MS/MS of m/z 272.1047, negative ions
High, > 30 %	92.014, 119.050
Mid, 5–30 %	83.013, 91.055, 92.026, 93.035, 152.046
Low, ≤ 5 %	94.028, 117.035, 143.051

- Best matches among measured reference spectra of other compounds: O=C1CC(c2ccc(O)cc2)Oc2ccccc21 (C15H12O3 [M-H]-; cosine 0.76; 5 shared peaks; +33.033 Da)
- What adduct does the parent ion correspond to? [M-H]-
- Which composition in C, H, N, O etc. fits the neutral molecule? C14H15N3O3
- Fragment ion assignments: 119.050 C8H7O-, 93.035 C6H5O-, 92.026 C4H2N3-, 92.014 C5H2NO-, 91.055 C7H7-
- What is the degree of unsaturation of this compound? 9
- Structure, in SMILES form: COC(=O)c1ccc(NC(C)c2cccc(O)c2)nn1
- What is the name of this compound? methyl 6-{[(1S)-1-(3-hydroxyphenyl)ethyl]amino}pyridazine-3-carboxylate
- MS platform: Bruker timsTOF Pro 2
- Which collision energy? 60 eV
- CCS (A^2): 173.3
